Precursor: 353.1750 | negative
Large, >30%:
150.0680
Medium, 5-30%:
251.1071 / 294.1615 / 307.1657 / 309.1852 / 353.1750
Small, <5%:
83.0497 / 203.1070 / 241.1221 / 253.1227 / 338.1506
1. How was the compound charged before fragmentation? [M-H]-
2. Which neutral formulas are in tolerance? C17H27ClN4O2 (+0.1 ppm), C12H24F2N6O4 (-1.2 ppm), C22H26O4 (-2.4 ppm); 25 CHNOPSFCl formulas within 5 ppm
3. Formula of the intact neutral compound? C22H26O4
4. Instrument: Orbitrap ID-X
5. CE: NCE 30
